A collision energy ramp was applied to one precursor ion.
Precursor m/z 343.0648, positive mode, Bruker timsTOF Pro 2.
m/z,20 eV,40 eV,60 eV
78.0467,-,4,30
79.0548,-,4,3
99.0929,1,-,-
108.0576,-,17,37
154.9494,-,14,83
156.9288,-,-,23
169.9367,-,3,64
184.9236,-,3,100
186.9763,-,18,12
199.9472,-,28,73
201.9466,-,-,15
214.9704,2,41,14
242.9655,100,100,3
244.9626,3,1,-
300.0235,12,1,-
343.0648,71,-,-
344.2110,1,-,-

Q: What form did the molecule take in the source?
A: [M+H]+
Q: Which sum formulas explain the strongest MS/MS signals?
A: 300.0235 C12H15BrNO3+, 242.9655 C9H8BrO3+, 214.9704 C8H8BrO2+, 199.9472 C7H5BrO2+, 186.9763 C7H8BrO+, 169.9367 C6H3BrO+, 154.9494 C6H4Br+, 108.0576 C7H8O+
Q: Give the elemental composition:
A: C14H19BrN2O3
Q: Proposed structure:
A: C1CNCCCN1C(=O)c1cc(OC)c(Br)c(OC)c1
